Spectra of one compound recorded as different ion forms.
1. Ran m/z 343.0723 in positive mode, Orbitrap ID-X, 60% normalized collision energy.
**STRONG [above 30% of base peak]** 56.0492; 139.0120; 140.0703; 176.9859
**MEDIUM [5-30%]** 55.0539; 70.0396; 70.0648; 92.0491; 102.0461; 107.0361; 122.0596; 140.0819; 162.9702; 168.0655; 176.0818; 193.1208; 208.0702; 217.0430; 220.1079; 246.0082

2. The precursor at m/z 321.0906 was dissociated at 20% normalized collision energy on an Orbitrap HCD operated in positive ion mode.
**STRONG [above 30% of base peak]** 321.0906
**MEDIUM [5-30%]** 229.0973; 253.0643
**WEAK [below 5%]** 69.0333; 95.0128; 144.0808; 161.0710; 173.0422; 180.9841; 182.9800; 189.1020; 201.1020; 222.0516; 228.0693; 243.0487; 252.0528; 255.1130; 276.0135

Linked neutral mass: 320.0831 from 343.0723 as [M+Na]+, 320.0833 from 321.0906 as [M+H]+
Which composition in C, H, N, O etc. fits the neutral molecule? C15H16N2O4S. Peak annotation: from the [M+H]+ precursor, 253.0643 C11H13N2O3S+, 229.0973 C13H13N2O2+, 161.0710 C9H9N2O+. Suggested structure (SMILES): Cc1ccc(N2CCCS2(=O)=O)cc1NC(=O)c1ccco1.
